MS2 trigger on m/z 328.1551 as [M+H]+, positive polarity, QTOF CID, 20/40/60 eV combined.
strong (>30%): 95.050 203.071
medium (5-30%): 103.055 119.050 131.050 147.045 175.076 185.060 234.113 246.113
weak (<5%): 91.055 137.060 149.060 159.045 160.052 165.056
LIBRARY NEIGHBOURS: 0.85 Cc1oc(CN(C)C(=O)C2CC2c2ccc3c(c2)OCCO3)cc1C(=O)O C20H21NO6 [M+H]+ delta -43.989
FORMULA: C19H21NO4
FRAGMENTS: 203.071 C12H11O3+; 175.076 C11H11O2+; 95.050 C6H7O+
SMILES: Cc1ccc(CN(C)C(=O)C2CC2c2ccc3c(c2)OCCO3)o1
